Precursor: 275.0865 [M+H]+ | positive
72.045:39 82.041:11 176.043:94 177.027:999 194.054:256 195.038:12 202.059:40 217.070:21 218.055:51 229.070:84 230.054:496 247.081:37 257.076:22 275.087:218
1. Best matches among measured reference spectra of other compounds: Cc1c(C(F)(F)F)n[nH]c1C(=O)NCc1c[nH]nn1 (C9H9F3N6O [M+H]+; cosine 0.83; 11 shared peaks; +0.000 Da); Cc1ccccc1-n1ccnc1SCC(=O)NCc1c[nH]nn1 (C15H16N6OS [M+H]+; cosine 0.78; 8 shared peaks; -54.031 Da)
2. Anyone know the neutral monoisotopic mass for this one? 274.0790
3. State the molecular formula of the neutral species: C9H9F3N6O
4. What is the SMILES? [nH]1cc(CNC(=O)c2ccn(CC(F)(F)F)n2)nn1
5. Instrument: Bruker timsTOF Pro 2
6. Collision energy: 20 eV
7. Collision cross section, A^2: 160.5
